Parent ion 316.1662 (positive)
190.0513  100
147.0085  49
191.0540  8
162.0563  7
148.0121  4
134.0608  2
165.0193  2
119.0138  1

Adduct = [M+H]+
Neutral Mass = 315.1583
Candidate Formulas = C17H21N3O3 (+2.0 ppm), C14H25ClF3NO (+4.0 ppm), C12H21F4N3O2 (+6.1 ppm); 34 CHNOPSFCl formulas within 10 ppm
Formula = C17H21N3O3
Fragments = 190.0513 C10H8NO3+; 162.0563 C9H8NO2+; 147.0085 C8H3O3+
Groups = amide, lactam, primary amine, benzene ring, pyrrolidine
Smiles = NC1CN(C(=O)c2ccc3c(c2)C(=O)NCCO3)CC12CCC2
Instrument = Bruker timsTOF Pro 2
Collision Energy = 40 eV
Ccs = 178.1
